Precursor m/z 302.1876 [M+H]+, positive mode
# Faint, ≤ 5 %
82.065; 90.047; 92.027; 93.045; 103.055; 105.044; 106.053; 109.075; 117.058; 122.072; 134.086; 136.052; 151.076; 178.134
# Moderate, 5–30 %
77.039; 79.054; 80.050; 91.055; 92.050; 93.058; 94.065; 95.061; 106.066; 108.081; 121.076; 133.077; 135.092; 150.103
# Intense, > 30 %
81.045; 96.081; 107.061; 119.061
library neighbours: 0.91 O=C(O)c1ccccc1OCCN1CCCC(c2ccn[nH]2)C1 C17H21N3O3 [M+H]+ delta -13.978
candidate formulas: C10H23N9S (+2.0 ppm), C17H23N3O2 (+4.3 ppm), C12H24ClN7 (+7.1 ppm), C10H20FN9O (+9.4 ppm); 17 CHNOPSFCl formulas within 10 ppm
formula: C17H23N3O2
fragments: 119.061 C7H7N2+; 107.061 C6H7N2+; 96.081 C6H10N+; 95.061 C5H7N2+; 81.045 C4H5N2+
diagnostic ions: 77.039 = phenyl
groups: methoxy, tertiary amine, benzene ring, piperidine, pyrazole
smiles: c1(C2CCCN(CCOc3cccc(OC)c3)C2)ccn[nH]1
instrument: Bruker timsTOF Pro 2
collision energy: 60 eV
